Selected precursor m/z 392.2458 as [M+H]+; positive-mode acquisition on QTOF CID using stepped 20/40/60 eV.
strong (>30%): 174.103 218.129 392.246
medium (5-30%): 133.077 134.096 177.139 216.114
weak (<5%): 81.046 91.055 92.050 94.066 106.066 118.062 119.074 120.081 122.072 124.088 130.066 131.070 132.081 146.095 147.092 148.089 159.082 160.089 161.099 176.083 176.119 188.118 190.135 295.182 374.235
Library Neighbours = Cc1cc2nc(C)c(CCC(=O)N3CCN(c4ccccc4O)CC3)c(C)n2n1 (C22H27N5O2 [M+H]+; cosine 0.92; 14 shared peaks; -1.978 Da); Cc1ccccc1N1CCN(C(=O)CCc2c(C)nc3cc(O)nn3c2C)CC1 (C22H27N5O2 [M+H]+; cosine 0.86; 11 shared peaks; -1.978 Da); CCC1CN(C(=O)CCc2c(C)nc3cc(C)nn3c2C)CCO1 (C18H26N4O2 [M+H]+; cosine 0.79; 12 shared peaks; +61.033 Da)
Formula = C23H29N5O
Fragments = 218.129 C12H16N3O+, 216.114 C12H14N3O+, 177.139 C11H17N2+, 176.119 C10H14N3+, 174.103 C10H12N3+, 147.092 C9H11N2+, 134.096 C9H12N+, 119.074 C8H9N+
Smiles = Cc1cc2nc(C)c(CCC(=O)N3CCN(c4ccccc4C)CC3)c(C)n2n1
Name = 1-[4-(2-methylphenyl)piperazin-1-yl]-3-{2,5,7-trimethylpyrazolo[1,5-a]pyrimidin-6-yl}propan-1-one
